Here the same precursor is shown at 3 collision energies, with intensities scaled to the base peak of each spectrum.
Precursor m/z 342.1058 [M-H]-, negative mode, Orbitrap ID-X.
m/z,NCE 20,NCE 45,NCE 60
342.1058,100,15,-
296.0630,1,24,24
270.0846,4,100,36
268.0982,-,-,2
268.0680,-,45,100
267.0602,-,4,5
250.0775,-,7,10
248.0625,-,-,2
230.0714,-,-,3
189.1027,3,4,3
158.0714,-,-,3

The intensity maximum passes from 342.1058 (C18H14F2N3O2-) at low energy to 268.0680 (C15H8F2N3-) at high energy.
Q: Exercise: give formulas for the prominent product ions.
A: 296.0630 C16H8F2N3O-, 270.0846 C15H10F2N3-, 268.0680 C15H8F2N3-
Q: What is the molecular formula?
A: C18H15F2N3O2
Q: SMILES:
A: CCOC(=O)c1cnc2nc(C)ccc2c1Nc1ccc(F)c(F)c1
